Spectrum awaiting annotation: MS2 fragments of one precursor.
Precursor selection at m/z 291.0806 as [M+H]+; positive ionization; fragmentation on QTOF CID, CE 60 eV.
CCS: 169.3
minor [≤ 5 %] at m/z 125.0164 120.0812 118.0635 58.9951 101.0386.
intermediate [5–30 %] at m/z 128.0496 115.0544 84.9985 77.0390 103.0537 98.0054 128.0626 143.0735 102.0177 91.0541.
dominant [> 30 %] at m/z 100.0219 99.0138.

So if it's [M+H]+, the molecule itself is 291.0806 - 1.0073 = 290.0733 Da.
53 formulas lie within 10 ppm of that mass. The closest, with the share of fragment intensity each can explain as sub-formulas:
C11H15FN2O4S -1.1 ppm, 94%
C9H9F3N6O2 -2.0 ppm, 93%
C14H14N2O3S +2.8 ppm, 100%
C12H11FN6S -5.8 ppm, 97%
C8H15N6O2PS +6.4 ppm, 99%
Going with C14H14N2O3S here - most fragments fit it, +2.8 ppm off, RDBE 9.
Main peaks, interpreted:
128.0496 C9H6N+, loss of C5H9NO3S
115.0544 C9H7+, loss of C5H8N2O3S
103.0537 C8H7+, loss of C6H8N2O3S
100.0219 C4H6NS+, loss of C10H9NO3
99.0138 C4H5NS+, loss of C10H10NO3
84.9985 C3H3NS+, loss of C11H12NO3
77.0390 C6H5+, loss of C8H10N2O3S; phenyl
Structural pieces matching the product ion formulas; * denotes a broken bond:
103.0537 *C(*)Cc1ccccc1
100.0219 *c1cnc(C)s1
99.0138 *c1cnc(C)s1
84.9985 *c1cnc(*)s1
ID: Cc1ncc(C(=O)NC(Cc2ccccc2)C(=O)O)s1  FORMULA: C14H14N2O3S
